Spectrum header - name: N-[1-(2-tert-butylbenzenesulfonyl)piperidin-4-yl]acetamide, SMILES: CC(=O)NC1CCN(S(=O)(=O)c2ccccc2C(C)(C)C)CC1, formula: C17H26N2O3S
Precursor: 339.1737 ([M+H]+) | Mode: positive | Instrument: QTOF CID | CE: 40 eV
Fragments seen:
MAJOR (above 30% of base peak):
91.0544
MODERATE (5-30%):
82.0653 [C5H8N+] / 105.0701 / 83.0728 [C5H9N+]
MINOR (below 5%):
84.0808 [C5H10N+] / 197.0632 [C10H13O2S+] / 226.0901 [C11H16NO2S+] / 280.1369 [C15H22NO2S+]
